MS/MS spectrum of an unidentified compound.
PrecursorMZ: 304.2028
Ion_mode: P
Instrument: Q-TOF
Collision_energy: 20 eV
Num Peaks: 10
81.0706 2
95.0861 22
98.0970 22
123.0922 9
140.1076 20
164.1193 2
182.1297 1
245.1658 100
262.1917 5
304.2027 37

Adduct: [M+H]+
Neutral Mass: 303.1947
Precursor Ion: C17H26N3O2+
Fragments: 245.1658 C15H21N2O+; 140.1076 C8H14NO+; 123.0922 C7H11N2+; 98.0970 C6H12N+; 95.0861 C7H11+
Formula: C17H25N3O2
Rdbe: 7
Groups: amide
Smiles: CC(=O)NC1(c2noc(C3(C)CC=CCC3)n2)CCCCC1
Name: N-{1-[5-(1-methylcyclohex-3-en-1-yl)-1,2,4-oxadiazol-3-yl]cyclohexyl}acetamide
